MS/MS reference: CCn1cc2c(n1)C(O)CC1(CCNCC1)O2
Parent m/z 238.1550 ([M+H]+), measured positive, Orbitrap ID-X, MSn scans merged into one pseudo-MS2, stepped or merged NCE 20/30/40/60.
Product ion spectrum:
BEGIN PEAKS
[42.034,17] [C2H4N+]
[56.049,11] [C3H6N+]
[79.054,12] [C6H7+]
[95.049,8] [C6H7O+]
[97.040,14] [C4H5N2O+]
[98.096,17] [C6H12N+]
[108.081,9] [C7H10N+]
[125.071,12] [C6H9N2O+]
[141.066,42] [C6H9N2O2+]
[191.118,100] [C11H15N2O+]
[220.145,63] [C12H18N3O+]
[238.155,54] [C12H20N3O2+]
END PEAKS
